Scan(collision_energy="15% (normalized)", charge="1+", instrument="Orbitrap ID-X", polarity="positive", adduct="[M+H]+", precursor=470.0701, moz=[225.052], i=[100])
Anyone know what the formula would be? C21H18F3NO4S2. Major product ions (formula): 225.052 C12H8F3O+. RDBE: 12. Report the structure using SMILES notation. c1(CN(C(=O)c2cccs2)C2CCS(=O)(=O)C2)ccc(-c2cccc(C(F)(F)F)c2)o1.
